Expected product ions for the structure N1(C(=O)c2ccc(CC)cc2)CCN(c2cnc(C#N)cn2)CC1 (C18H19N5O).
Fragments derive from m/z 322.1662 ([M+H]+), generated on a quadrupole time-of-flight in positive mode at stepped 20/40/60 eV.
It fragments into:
Tall: 133.0653. Medium: 77.0395	79.0552	103.0550	105.0706.
CCS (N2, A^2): 187.7
